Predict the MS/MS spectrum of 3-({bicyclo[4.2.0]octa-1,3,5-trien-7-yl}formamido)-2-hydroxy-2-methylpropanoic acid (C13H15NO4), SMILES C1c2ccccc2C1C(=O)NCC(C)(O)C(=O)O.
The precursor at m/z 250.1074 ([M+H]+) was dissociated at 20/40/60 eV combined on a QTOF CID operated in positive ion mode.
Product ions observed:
77.040	30	C6H5+
103.055	100	C8H7+
118.065	11	C8H8N+
120.066	10	C4H10NO3+
131.050	9	C9H7O+
176.108	19	C11H14NO+
204.103	16	C12H14NO2+
222.113	33	C12H16NO3+
Ion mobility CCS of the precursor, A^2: 154.9
